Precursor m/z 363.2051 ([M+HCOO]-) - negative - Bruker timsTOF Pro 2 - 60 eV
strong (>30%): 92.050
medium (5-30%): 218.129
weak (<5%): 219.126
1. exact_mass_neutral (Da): 318.2056
2. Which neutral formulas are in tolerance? C10H26N10S (+2.0 ppm), C17H26N4O2 (+4.2 ppm), C14H30N4O2S (-6.4 ppm), C12H26F4N4O (+8.2 ppm); 14 CHNOPSFCl formulas within 10 ppm
3. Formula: C17H26N4O2
4. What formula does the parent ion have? C18H27N4O4-
5. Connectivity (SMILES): Cc1cncc(C(=O)NC2CCN(C(=O)NC(C)(C)C)CC2)c1
